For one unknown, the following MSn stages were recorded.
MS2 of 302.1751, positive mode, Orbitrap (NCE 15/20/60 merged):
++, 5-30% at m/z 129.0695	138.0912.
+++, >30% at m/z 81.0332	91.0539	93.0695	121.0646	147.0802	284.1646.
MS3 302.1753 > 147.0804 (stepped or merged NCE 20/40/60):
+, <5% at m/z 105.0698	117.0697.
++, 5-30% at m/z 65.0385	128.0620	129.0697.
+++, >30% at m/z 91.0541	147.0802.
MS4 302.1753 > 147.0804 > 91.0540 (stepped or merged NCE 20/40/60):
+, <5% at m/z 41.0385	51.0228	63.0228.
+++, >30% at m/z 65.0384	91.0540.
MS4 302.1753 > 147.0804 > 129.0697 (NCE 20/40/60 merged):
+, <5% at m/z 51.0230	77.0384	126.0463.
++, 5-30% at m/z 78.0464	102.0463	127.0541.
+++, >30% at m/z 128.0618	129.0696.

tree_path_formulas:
C18H24NO3+ -(C8H13NO2)-> C10H11O+ -(C3H4O)-> C7H7+
C18H24NO3+ -(C8H13NO2)-> C10H11O+ -(H2O)-> C10H9+
{"adduct": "[M+H]+", "formula": "C18H23NO3", "smiles": "C(CC(=O)NCC(C)(O)Cc1ccco1)Cc1ccccc1"}
